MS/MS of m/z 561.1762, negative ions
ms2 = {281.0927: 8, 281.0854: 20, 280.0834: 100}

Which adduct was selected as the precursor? [2M-H]-. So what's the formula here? C14H11N5O2. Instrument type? Bruker timsTOF Pro 2. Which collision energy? 20 eV. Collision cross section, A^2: 232.1.
